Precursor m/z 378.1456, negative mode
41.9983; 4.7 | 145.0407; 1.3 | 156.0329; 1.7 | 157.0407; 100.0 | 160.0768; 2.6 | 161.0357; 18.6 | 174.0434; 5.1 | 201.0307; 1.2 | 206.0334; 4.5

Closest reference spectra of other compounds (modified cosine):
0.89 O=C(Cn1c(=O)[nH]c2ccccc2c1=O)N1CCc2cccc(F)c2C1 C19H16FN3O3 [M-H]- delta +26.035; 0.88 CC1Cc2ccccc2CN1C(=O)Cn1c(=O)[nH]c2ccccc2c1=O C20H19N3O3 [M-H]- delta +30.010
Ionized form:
[M-H]-
Deduce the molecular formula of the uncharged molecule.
C21H21N3O4
Indicative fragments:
41.9983 = cyanate
Tentative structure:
COc1ccc(C2CCCN2C(=O)Cn2c(=O)[nH]c3ccccc3c2=O)cc1
Instrument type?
Orbitrap ID-X
CE:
NCE 60%
